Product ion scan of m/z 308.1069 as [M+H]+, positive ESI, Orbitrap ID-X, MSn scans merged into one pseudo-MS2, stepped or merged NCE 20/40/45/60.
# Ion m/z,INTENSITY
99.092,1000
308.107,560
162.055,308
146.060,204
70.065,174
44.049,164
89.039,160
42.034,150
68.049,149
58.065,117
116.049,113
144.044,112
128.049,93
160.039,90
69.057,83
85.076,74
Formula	C14H17N3O3S
Class	Organoheterocyclic compounds > Isoquinolines and derivatives > Isoquinolones and derivatives
Groups	secondary amine; sulfonamide; benzene ring; pyridine
Smiles	O=c1[nH]ccc2c(S(=O)(=O)N3CCCNCC3)cccc12
Name	Hydroxyfasudil
